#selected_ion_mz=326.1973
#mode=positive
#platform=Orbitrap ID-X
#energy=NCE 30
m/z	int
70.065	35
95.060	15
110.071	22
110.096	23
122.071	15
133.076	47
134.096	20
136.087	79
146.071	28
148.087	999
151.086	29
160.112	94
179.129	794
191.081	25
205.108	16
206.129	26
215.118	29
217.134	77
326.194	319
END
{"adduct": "[M+H]+", "formula": "C18H23N5O", "smiles": "Cc1cc(C)cc(NC(=O)N(C)C2CN(c3ccc(C)nn3)C2)c1"}
